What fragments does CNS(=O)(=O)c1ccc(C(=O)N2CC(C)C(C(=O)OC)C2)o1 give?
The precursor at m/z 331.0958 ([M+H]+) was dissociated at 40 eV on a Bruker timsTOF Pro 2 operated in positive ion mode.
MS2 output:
68.050 → 23 <C4H6N+>
78.001 → 16 <CH4NOS+>
82.066 → 8 <C5H8N+>
95.013 → 5 <C5H3O2+>
96.045 → 26 <C5H6NO+>
110.062 → 4
111.008 → 14 <C5H3O3+>
120.081 → 5 <C8H10N+>
124.040 → 41 <C6H6NO2+>
138.056 → 8 <C7H8NO2+>
142.088 → 3
148.077 → 2
176.072 → 3 <C10H10NO2+>
188.002 → 100 <C6H6NO4S+>
189.997 → 7
204.068 → 4
Ion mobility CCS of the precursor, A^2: 177.6
